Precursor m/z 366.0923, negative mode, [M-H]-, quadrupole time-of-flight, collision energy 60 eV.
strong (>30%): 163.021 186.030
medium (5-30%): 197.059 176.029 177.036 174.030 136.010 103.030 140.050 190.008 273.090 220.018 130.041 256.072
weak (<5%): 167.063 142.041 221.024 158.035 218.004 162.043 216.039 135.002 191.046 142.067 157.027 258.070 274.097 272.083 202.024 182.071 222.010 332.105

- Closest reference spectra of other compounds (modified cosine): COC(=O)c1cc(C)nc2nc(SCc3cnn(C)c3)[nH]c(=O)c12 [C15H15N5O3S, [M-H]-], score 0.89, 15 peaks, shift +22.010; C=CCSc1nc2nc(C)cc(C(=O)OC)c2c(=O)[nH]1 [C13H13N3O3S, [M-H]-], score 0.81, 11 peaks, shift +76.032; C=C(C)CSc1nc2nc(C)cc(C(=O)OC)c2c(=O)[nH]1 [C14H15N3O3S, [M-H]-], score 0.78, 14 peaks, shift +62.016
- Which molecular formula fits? C19H17N3O3S
- Loss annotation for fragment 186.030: C10H12OS
- Which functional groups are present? ester, methoxy, thioether, benzene ring, pyridine, pyrimidine
- Substance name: methyl 7-methyl-4-oxo-2-[(3-phenylprop-2-en-1-yl)sulfanyl]-3H,4H-pyrido[2,3-d]pyrimidine-5-carboxylate
- What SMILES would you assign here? COC(=O)c1cc(C)nc2nc(SCC=Cc3ccccc3)[nH]c(=O)c12
